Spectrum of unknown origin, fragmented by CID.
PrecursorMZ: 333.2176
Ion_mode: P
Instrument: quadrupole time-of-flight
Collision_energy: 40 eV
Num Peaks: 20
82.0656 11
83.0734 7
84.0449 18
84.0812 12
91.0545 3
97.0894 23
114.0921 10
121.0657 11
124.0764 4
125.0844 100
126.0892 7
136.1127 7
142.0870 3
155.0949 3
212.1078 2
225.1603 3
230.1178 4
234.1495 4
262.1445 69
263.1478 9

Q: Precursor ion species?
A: [M+H]+
Q: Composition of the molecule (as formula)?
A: C19H28N2O3
Q: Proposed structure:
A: COC1CC(CN2CCCC2)N(C(=O)COc2cccc(C)c2)C1
